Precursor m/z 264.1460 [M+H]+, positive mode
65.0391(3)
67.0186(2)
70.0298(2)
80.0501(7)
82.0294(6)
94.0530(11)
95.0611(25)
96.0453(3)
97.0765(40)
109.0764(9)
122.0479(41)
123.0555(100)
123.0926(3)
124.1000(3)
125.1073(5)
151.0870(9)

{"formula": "C12H17N5O2", "smiles": "CCn1nc(C)c(C(=O)NC(C)c2ncon2)c1C", "instrument": "Bruker timsTOF Pro 2", "collision_energy": "60 eV", "ccs": "164.7"}
